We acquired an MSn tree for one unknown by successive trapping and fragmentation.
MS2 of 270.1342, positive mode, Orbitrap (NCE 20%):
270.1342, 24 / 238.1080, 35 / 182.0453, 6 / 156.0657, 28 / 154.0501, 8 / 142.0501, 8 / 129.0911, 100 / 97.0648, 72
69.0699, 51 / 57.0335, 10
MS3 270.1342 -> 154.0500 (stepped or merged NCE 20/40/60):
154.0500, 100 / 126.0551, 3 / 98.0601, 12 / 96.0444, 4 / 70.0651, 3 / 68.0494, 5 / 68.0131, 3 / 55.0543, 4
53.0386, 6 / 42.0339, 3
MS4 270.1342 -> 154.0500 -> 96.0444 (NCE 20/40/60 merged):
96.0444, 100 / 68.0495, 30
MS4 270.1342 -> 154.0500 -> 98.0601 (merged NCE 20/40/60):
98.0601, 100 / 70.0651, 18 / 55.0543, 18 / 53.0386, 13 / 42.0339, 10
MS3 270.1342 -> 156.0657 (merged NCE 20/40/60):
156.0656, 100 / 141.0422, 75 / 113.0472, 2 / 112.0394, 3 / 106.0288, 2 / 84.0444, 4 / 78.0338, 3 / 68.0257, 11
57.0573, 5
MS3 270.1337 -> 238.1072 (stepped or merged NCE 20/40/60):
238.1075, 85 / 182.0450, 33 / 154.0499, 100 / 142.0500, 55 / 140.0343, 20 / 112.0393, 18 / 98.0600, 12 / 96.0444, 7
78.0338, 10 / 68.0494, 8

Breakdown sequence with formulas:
C13H20NO5+ -(C6H12O2)-> C7H8NO3+ -(C2H2O2)-> C5H6NO+
C13H20NO5+ -(C6H12O2)-> C7H8NO3+ -(C2O2)-> C5H8NO+
C13H20NO5+ -(C6H10O2)-> C7H10NO3+
C13H20NO5+ -(CH4O)-> C12H16NO4+
1. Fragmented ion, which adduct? [M+H]+
2. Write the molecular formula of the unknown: C13H19NO5
3. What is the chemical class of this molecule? Hydropyridines
4. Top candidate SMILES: COC(O)(CC(C)C)C1Oc2cc(C)[nH]c(=O)c2O1
